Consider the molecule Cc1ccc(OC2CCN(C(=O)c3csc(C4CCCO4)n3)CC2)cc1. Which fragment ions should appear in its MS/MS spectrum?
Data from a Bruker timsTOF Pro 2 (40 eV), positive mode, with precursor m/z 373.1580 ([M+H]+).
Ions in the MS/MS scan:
strong (>30%): 182.0279
medium (5-30%): 200.0388
weak (<5%): 71.0502 211.0547 265.1009
CCS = 195.9
